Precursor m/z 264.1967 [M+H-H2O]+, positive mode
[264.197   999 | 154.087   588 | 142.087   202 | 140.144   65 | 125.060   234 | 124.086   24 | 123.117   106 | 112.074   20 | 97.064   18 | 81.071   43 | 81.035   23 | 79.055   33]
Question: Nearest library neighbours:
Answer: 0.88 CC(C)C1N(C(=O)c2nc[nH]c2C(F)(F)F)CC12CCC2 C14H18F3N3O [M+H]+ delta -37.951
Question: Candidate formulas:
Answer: C16H27NO3 (+3.2 ppm), C14H29F2NS (+4.0 ppm), C11H28ClN5O (+6.2 ppm), C9H24FN7O2 (+8.7 ppm); 9 CHNOPSFCl formulas within 10 ppm
Question: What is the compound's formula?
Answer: C16H27NO3
Question: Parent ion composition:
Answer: C16H26NO2+
Question: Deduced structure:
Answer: O=C(NCC(CO)C1CCCCC1)C1CC2CCC1O2
Question: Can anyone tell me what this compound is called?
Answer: rac-(1R,2S,4S)-N-(2-cyclohexyl-3-hydroxypropyl)-7-oxabicyclo[2.2.1]heptane-2-carboxamide
Question: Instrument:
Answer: Bruker timsTOF Pro 2
Question: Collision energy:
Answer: 20 eV
Question: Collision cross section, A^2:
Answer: 164.1
